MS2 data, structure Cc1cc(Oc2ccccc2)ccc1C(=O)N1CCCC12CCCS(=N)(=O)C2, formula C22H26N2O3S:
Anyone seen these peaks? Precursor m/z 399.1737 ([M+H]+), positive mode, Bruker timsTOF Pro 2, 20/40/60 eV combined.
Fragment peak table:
m/z;norm. int.;assignment
129.0703;0.03;
153.0705;0.06;C12H9+
154.0773;0.04;
155.0860;0.10;C12H11+
168.0576;0.02;C12H8O+
183.0810;0.05;C13H11O+
209.0953;0.05;
210.0891;0.05;
211.0761;1.00;C14H11O2+
265.1101;0.06;C17H15NO2+
265.1461;0.03;C18H19NO+
278.1204;0.13;
292.1346;0.29;C19H18NO2+
320.1651;0.10;C21H22NO2+
334.1806;0.52;C22H24NO2+
399.1743;0.61;C22H27N2O3S+
Ion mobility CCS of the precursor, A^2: 201.8
